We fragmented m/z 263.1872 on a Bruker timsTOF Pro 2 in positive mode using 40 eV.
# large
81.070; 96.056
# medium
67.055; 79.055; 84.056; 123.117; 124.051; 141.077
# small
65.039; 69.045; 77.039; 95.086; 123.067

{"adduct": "[M+H]+", "formula": "C14H22N4O", "smiles": "CC(NC(=O)Cn1nccc1N)C1CC2CCC1C2", "name": "2-(5-amino-1H-pyrazol-1-yl)-N-(1-{bicyclo[2.2.1]heptan-2-yl}ethyl)acetamide"}
